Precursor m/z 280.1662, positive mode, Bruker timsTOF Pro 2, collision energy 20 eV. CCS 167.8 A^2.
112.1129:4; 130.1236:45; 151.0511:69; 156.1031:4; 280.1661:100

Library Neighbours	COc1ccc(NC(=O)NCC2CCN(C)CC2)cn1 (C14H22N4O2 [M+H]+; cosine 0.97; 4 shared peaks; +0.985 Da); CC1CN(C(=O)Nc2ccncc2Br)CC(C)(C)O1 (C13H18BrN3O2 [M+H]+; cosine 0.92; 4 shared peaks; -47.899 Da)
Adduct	[M+H]+
Formula	C14H21N3O3
Fragments	156.1031 C8H14NO2+, 151.0511 C7H7N2O2+, 130.1236 C7H16NO+
Rdbe	6
Smiles	COc1cccc(NC(=O)N2CCC(C)(CO)CC2)n1
